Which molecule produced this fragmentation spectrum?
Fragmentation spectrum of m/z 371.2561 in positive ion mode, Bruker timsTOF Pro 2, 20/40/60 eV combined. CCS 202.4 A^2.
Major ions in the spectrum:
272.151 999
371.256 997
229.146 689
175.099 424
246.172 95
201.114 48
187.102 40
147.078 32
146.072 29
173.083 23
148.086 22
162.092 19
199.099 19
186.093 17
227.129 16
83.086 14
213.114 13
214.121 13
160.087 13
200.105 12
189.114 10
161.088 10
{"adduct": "[M+H]+", "formula": "C20H30N6O", "smiles": "Cc1nn(C)c2nccc(N3CCC(NC(=O)NC4CCCCC4)CC3)c12"}
